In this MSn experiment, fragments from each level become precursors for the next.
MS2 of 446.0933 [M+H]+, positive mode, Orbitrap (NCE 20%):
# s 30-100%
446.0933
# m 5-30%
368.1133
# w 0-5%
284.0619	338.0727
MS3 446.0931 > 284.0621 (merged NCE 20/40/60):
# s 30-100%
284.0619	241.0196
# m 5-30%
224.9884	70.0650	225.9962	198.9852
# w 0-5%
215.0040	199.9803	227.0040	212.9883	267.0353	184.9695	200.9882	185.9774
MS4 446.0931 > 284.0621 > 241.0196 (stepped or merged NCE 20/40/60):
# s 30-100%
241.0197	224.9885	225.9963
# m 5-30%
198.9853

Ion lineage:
C21H21ClN3O4S+ -(C9H6O3)-> C12H15ClN3OS+ -(C2H5N)-> C10H10ClN2OS+
Question: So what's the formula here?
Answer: C21H20ClN3O4S
Question: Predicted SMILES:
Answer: COc1ccc(Cl)c2sc(N3CCN(C(=O)C4COc5ccccc5O4)CC3)nc12
